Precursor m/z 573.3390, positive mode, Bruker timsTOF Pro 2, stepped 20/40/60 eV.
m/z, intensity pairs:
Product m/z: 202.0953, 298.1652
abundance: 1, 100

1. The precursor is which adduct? [2M+Na]+
2. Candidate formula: C14H21N5O
3. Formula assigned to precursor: C28H42N10NaO2+
4. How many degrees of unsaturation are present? 7
5. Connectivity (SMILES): O=C(NC(C)c1nccn1CC)c1ccn(C(C)C)n1
